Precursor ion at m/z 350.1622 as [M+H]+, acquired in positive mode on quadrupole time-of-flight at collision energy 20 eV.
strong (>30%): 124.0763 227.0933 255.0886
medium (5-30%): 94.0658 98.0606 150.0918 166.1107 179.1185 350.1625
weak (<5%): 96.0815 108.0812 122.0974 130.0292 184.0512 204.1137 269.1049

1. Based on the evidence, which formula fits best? C19H19N5O2
2. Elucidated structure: Cn1cccc1C1COCCN1Cc1nnc(-c2ccc(C#N)cc2)o1
3. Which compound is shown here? 4-(5-{[3-(1-methyl-1H-pyrrol-2-yl)morpholin-4-yl]methyl}-1,3,4-oxadiazol-2-yl)benzonitrile
